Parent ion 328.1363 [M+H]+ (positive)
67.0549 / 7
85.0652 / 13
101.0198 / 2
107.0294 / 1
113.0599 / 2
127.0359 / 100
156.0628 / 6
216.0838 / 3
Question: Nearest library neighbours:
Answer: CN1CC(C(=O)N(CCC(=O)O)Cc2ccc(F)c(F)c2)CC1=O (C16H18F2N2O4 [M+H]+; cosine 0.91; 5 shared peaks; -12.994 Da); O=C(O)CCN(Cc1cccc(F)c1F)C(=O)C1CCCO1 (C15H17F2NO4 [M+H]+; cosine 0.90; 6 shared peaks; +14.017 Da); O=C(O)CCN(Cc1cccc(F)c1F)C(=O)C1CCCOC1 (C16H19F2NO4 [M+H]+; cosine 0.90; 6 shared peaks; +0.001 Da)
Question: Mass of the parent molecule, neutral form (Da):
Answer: 327.1282
Question: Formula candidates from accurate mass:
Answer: C16H19F2NO4 (+2.5 ppm), C14H16F3N5O (-5.1 ppm), C22H17NO2 (+9.5 ppm); 46 CHNOPSFCl formulas within 10 ppm
Question: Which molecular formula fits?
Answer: C16H19F2NO4
Question: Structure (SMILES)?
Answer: O=C(O)CCN(Cc1ccc(F)c(F)c1)C(=O)C1CCCOC1
Question: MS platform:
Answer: Bruker timsTOF Pro 2
Question: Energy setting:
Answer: 40 eV
Question: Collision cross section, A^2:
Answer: 170.0
